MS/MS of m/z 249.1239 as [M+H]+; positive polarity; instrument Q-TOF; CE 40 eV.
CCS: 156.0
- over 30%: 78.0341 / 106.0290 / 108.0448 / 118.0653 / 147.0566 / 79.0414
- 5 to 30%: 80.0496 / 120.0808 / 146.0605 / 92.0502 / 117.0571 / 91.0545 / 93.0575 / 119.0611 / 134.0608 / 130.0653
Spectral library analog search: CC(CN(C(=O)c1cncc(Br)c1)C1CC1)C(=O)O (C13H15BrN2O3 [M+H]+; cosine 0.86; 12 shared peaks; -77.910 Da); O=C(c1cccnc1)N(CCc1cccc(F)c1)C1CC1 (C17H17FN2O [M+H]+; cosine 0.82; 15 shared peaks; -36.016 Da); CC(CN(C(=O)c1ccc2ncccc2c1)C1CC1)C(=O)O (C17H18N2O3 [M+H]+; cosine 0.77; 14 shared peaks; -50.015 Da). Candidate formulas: C13H16N2O3 (+2.1 ppm), C10H17FN2O4 (-2.5 ppm), C11H21O4P (-4.5 ppm), C8H17ClN6O (+5.6 ppm), C8H16F4N2O2 (+7.4 ppm); 11 CHNOPSFCl formulas within 10 ppm. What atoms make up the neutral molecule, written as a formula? C13H16N2O3. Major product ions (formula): 108.0448 C6H6NO+, 106.0290 C6H4NO+, 78.0341 C5H4N+. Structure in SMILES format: C(=O)(O)C(C)CN(C(=O)c1cccnc1)C1CC1.
